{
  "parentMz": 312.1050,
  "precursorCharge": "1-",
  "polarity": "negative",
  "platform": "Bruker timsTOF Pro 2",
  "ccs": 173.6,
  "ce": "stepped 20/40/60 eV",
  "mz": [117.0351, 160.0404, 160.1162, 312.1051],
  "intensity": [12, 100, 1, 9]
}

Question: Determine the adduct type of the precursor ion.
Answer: [M-H]-
Question: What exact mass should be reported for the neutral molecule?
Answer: 313.1114
Question: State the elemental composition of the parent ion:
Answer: C18H15FNO3-
Question: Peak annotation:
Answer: 160.0404 C9H6NO2-, 117.0351 C8H5O-
Question: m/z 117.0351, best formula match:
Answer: C8H5O-
Question: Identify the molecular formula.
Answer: C18H16FNO3
Question: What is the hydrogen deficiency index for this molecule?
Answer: 11
Question: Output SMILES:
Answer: O=C(NCC(CO)c1ccc(F)cc1)c1coc2ccccc12
